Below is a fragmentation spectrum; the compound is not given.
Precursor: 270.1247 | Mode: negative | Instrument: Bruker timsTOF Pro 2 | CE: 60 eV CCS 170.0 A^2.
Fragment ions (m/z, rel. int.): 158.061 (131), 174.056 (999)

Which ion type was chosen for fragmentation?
[M-H]-
Mass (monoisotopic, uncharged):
271.1321
What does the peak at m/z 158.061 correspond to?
C10H8NO-
What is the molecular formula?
C15H17N3O2
What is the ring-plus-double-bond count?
9
Key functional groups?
amide; phenol; benzene ring
Identify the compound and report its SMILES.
CC(C)(C)c1ccc(O)c(NC(=O)c2cnccn2)c1
